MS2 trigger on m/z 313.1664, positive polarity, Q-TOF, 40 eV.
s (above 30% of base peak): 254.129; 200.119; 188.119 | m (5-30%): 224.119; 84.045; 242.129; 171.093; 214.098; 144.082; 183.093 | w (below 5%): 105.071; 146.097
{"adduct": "[M+H]+", "candidate_formulas": "C17H20N4O2 (+1.6 ppm), C13H26ClFN2O3 (-7.9 ppm), C10H25N4O5P (+9.2 ppm), C14H30ClO3P (-9.6 ppm); 30 CHNOPSFCl formulas within 10 ppm", "formula": "C17H20N4O2", "fragments": "254.129 C15H16N3O+; 200.119 C12H14N3+; 188.119 C11H14N3+", "smiles": "CC(=O)N1CC(C(=O)Nc2cc(-c3cc(C)cc(C)c3)n[nH]2)C1"}
